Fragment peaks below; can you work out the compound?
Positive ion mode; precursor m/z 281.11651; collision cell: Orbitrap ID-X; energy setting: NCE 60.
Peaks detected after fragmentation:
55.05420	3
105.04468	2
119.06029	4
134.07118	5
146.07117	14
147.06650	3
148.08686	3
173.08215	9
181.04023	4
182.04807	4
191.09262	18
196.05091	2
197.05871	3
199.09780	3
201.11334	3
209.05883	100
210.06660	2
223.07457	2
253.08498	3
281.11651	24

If [M+H]+ is correct, the neutral compound is 281.11651 - 1.0073 = 280.1092 Da.
Only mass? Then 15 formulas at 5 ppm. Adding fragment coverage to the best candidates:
C10H20N2O5S -0.2 ppm, 66%
C13H17ClN4O +0.5 ppm, 98%
C8H14F2N6O3 -1.1 ppm, 64%
C12H17N4O2P +1.1 ppm, 99%
Fragment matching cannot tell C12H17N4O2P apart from C13H17ClN4O; the correct formula is C13H17ClN4O (+0.5 ppm, RDBE 7).
Fragment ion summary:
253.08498 C11H14ClN4O+, loss of ethylene (C2H4)
209.05883 C9H10ClN4+, loss of C4H8O
201.11334 C11H13N4+, loss of C2H5ClO
182.04807 C8H9ClN3+, loss of C5H9NO
173.08215 C9H9N4+, loss of C4H9ClO
148.08686 C8H10N3+, loss of C5H8ClNO
146.07117 C8H8N3+, loss of C5H10ClNO
What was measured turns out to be Cc1nn(C)c2nc(N3CCC(O)CC3)cc(Cl)c12, i.e. C13H17ClN4O.
